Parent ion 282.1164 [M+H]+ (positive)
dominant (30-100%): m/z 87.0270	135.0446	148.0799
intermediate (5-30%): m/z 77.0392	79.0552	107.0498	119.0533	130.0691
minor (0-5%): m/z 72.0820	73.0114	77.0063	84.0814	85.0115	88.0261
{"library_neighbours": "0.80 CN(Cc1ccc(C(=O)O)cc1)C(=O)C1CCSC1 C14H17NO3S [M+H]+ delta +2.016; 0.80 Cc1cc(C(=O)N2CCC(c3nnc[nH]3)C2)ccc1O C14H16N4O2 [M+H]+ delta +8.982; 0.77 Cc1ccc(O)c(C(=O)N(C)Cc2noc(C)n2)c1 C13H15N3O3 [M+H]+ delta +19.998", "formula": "C14H19NO3S", "precursor_ion": "C14H20NO3S+", "fragments": "148.0799 C6H14NOS+, 135.0446 C8H7O2+, 87.0270 C4H7S+", "groups": "amide, phenol, benzene ring", "smiles": "Cc1ccc(O)c(C(=O)N2CCS(=O)CCC2C)c1", "instrument": "Bruker timsTOF Pro 2", "collision_energy": "40 eV", "ccs": "162.3"}
